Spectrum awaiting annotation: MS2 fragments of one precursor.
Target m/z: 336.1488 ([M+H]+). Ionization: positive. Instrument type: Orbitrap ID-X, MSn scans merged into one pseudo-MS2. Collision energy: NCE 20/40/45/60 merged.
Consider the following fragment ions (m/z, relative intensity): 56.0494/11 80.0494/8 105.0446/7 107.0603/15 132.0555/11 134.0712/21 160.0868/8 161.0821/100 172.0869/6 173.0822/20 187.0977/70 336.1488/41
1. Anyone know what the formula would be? C15H21N5O2S
2. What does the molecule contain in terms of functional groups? sulfonamide, pyrimidine
3. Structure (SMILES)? Cc1cc2ncnc(N3CC(CN(C)S(=O)(=O)C4CC4)C3)c2[nH]1
